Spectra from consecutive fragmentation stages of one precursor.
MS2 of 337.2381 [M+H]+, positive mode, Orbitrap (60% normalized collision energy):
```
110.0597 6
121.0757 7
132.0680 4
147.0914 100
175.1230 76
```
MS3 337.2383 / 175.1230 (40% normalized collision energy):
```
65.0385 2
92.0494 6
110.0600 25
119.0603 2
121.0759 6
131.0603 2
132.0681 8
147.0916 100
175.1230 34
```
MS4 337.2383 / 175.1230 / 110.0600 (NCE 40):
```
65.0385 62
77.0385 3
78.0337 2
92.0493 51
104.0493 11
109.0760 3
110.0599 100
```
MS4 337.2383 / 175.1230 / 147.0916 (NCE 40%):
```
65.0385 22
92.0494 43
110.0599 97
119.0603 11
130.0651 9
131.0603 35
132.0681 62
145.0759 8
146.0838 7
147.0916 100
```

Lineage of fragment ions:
C21H29N4+, minus C10H14N2 gives C11H15N2+, minus C2H4 gives C9H11N2+
What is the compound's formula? C21H28N4. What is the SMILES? c1ccc(N2CCN(Cc3cccnc3N3CCCCC3)CC2)cc1.
